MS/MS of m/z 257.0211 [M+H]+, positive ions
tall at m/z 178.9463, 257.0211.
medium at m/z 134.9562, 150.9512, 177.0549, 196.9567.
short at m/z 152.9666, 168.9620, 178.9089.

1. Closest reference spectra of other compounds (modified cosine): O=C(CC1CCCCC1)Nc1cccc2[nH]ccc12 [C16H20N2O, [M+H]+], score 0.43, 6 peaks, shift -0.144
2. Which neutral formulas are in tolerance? C10H9O6P (+0.6 ppm), C10H9FN2OS2 (-0.8 ppm), C8H11F2O3PS (+1.4 ppm), C6H6F2N2O7 (-1.9 ppm), C9H5FN2O6 (+2.6 ppm); 17 CHNOPSFCl formulas within 5 ppm
3. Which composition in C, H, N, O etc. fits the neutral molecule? C10H9O6P
4. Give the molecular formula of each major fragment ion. 177.0549 C10H9O3+
5. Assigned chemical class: Coumarins and derivatives
6. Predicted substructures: phosphate, benzene ring
7. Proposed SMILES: Cc1cc(=O)oc2cc(OP(=O)(O)O)ccc12
8. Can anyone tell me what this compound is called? 4-Methylumbelliferyl phosphate
9. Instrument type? Orbitrap ID-X
10. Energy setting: NCE 20
